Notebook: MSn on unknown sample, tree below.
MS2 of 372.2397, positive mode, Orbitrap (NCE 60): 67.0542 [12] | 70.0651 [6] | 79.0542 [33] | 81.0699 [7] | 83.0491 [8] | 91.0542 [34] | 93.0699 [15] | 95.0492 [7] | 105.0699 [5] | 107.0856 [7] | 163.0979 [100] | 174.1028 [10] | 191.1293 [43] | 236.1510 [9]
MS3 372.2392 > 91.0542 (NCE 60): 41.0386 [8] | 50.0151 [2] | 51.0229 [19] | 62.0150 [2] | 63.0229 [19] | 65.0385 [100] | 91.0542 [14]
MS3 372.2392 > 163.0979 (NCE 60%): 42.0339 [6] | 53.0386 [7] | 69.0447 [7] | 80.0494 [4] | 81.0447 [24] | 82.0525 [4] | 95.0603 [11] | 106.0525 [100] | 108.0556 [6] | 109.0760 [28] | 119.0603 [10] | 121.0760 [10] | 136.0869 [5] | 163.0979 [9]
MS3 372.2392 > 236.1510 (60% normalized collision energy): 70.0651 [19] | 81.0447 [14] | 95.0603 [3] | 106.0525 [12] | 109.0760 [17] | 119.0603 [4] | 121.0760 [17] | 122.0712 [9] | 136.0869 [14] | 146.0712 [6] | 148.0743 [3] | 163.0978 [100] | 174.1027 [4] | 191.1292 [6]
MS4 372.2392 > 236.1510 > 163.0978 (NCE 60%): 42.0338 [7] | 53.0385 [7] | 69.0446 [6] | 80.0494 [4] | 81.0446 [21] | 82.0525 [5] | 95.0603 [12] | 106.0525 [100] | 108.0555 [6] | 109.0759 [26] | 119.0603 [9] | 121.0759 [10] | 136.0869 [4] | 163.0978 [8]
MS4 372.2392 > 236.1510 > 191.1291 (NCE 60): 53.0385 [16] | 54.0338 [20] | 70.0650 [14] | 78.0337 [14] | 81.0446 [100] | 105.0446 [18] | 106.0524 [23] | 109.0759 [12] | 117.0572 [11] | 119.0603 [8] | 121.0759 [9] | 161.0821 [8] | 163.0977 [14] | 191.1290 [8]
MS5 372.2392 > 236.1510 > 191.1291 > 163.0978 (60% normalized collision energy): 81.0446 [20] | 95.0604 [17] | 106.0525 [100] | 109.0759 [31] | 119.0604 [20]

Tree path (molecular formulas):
C20H30N5O2+ -(C13H23N5O2)-> C7H7+
C20H30N5O2+ -(C12H19NO2)-> C8H11N4+
C20H30N5O2+ -(C9H12O)-> C11H18N5O+ -(C3H7NO)-> C8H11N4+
C20H30N5O2+ -(C9H12O)-> C11H18N5O+ -(CH3NO)-> C10H15N4+ -(C2H4)-> C8H11N4+
Ionized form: [M+H]+. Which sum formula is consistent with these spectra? C20H29N5O2. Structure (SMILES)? Cc1nc(C(=O)N2CC=CCC23CCOCC3)nc(N2CCC(N)C2)c1C.
